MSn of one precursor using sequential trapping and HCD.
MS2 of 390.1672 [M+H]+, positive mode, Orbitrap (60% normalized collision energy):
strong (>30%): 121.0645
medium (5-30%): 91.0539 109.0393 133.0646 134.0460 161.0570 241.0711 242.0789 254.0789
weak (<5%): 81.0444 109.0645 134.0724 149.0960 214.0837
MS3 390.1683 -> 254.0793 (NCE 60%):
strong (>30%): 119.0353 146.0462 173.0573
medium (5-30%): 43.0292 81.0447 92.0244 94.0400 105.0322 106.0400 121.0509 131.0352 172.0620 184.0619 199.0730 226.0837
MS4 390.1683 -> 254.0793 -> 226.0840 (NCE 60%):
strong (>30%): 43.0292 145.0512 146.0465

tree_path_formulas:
C20H20N7O2+ -(C9H12O)-> C11H8N7O+ -(CO)-> C10H8N7+
Empirical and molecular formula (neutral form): C20H19N7O2. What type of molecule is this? Organoheterocyclic compounds > Triazolopyrimidines. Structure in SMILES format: COc1ccc(CCCn2ncc3c2nc(N)n2nc(-c4ccco4)nc32)cc1.
